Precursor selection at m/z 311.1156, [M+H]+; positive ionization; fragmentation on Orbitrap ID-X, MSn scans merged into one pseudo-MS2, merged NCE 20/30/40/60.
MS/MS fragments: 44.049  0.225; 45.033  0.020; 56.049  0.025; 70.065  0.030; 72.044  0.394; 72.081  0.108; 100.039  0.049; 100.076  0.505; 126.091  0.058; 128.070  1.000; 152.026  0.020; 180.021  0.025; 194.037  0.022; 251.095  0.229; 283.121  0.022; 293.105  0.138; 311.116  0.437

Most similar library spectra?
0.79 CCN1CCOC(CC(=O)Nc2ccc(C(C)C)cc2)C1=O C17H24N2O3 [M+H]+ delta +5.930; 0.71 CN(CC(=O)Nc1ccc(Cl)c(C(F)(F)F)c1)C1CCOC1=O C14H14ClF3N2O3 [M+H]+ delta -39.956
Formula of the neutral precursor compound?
C15H19ClN2O3
In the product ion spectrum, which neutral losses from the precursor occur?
H2O (water) to 293.105
Total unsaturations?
7
Annotated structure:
CCN1CCOC(CC(=O)Nc2ccc(C)c(Cl)c2)C1=O
State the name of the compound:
N-(3-chloro-4-methylphenyl)-2-(4-ethyl-3-oxomorpholin-2-yl)acetamide
